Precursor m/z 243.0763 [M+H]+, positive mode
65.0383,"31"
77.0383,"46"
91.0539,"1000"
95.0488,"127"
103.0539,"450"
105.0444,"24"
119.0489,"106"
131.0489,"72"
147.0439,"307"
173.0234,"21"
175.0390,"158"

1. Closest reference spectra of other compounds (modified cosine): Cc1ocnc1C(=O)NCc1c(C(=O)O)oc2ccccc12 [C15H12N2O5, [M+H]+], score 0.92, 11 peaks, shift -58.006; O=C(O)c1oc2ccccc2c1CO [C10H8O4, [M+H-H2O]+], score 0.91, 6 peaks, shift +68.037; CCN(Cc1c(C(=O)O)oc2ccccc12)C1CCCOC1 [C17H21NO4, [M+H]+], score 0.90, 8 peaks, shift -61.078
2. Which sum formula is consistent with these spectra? C13H10N2O3
3. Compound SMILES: O=C(O)c1oc2ccccc2c1Cn1cccn1
4. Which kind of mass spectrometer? Orbitrap ID-X
5. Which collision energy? NCE 60
